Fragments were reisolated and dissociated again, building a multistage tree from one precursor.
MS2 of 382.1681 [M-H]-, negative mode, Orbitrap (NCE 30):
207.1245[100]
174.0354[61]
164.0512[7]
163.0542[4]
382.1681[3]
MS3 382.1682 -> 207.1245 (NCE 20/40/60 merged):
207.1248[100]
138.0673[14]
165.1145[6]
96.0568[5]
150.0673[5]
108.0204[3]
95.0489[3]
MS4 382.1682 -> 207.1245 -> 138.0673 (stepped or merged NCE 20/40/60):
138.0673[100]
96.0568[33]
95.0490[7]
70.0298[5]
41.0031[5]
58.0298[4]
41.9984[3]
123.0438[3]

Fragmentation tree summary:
C20H21FN5O2- -(C10H6FNO)-> C10H15N4O- -(C4H7N)-> C6H8N3O-
Formula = C20H22FN5O2
Smiles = CC(=O)Nc1cn[nH]c1C1CCCN(C(=O)Cc2c[nH]c3cc(F)ccc23)C1
